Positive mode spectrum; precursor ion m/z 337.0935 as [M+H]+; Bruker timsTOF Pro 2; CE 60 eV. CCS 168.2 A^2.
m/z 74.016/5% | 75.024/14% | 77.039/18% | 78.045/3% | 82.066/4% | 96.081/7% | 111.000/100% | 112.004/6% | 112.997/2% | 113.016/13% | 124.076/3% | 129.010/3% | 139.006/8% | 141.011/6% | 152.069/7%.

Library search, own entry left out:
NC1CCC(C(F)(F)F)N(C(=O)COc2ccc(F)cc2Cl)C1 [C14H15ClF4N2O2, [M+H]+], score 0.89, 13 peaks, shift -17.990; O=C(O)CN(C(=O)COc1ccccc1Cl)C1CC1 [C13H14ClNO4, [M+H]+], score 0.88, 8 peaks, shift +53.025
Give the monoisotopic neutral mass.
336.0852
Formula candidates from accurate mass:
C16H20Cl2F2O (+0.9 ppm), C14H16ClF3N2O2 (+2.9 ppm), C11H23Cl2FN2O2S (+6.2 ppm); 95 CHNOPSFCl formulas within 10 ppm
Provide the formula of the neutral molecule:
C14H16ClF3N2O2
In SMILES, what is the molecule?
NC1CCC(C(F)(F)F)N(C(=O)COc2ccc(Cl)cc2)C1
